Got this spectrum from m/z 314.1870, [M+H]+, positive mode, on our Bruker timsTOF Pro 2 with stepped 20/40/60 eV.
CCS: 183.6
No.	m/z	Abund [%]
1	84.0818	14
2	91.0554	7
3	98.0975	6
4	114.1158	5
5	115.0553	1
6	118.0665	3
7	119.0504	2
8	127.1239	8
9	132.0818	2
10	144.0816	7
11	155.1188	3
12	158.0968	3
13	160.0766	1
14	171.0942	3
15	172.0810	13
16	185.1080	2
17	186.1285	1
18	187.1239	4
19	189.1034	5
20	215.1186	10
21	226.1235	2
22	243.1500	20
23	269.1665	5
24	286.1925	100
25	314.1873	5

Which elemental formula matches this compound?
C18H23N3O2
Best-matching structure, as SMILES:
C(C)(C)C1C(=O)NCCN1Cc1cc(-c2ccc(C)cc2)no1
